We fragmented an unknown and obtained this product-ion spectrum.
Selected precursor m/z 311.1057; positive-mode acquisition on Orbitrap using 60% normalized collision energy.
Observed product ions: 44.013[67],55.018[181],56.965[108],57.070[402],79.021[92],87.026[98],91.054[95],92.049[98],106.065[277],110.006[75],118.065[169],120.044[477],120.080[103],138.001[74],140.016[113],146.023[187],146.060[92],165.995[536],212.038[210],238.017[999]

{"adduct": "[M+H]+", "formula": "C14H18N2O4S", "smiles": "CC(C)CNC(=O)c1cccc(N2C(=O)CCS2(=O)=O)c1", "name": "3-(1,1-dioxido-3-oxo-2-isothiazolidinyl)-N-isobutylbenzamide"}
